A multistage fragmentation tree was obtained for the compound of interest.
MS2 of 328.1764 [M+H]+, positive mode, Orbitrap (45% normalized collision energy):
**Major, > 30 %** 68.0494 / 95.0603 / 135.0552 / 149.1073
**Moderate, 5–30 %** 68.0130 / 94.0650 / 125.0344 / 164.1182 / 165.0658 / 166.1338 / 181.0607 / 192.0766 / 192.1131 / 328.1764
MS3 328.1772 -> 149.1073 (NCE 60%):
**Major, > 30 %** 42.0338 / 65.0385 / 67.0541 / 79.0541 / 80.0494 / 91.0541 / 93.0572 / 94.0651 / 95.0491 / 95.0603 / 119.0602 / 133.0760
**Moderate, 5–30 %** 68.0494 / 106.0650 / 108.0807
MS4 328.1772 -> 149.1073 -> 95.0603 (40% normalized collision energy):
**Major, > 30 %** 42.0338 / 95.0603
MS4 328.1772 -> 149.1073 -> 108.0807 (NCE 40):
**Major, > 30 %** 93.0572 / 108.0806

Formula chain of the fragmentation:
C17H22N5O2+ -(C8H9N3O2)-> C9H13N2+ -(C4H6)-> C5H7N2+
C17H22N5O2+ -(C8H9N3O2)-> C9H13N2+ -(C2H3N)-> C7H10N+
Formula	C17H21N5O2
Smiles	Cn1cc(CC2CCN(C(=O)c3cc(=O)[nH]c(C4CC4)n3)C2)cn1
